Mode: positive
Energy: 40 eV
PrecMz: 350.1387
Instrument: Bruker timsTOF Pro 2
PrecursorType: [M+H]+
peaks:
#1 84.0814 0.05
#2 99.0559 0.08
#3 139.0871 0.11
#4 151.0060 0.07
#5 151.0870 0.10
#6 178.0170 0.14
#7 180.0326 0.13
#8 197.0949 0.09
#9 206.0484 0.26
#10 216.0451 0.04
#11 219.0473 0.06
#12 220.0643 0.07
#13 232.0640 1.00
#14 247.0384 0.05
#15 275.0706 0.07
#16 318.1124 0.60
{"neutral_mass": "349.1306", "formula": "C16H20ClN5O2", "precursor_ion": "C16H21ClN5O2+", "fragments": "318.1124 C15H17ClN5O+; 232.0640 C12H11ClN3+; 206.0484 C10H9ClN3+", "diagnostic_ions": "84.0814 = tetrahydropyridinium (piperidine type)", "rdbe": "9", "groups": "methoxy; nitrile; urea; pyridine; piperidine; aryl chloride", "smiles": "C(COC)N1C(=O)NC2CN(c3ncc(Cl)c(C)c3C#N)CCC21"}
